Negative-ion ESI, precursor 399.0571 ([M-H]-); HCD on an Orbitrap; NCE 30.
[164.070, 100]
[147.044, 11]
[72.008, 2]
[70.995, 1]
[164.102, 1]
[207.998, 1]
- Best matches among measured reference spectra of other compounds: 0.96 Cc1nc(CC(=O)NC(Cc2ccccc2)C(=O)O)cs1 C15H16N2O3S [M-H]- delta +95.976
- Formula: C20H17ClN2O3S
- Write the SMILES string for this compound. O=C(Cc1csc(-c2ccc(Cl)cc2)n1)NC(Cc1ccccc1)C(=O)O
